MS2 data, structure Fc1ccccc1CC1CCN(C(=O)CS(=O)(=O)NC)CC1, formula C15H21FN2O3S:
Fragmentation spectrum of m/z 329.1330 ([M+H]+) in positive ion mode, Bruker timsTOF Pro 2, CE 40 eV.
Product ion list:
strong (>30%): 109.0449 [C7H6F+] 192.1190 [C12H15FN+] 206.1346 [C13H17FN+]
medium (5-30%): 135.0607 [C9H8F+] 220.1137 [C13H15FNO+] 150.0719 163.0921 [C11H12F+] 149.0765 [C10H10F+] 123.0608 [C8H8F+] 234.1299 [C14H17FNO+]
weak (<5%): 70.0650 [C4H8N+] 164.0896 82.0650 [C5H8N+] 178.1038 [C11H13FN+] 177.1083 [C12H14F+] 96.0807 [C6H10N+] 147.0607 [C10H8F+] 194.1310 175.0919 [C12H12F+] 83.0729 [C5H9N+]
CCS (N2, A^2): 176.8
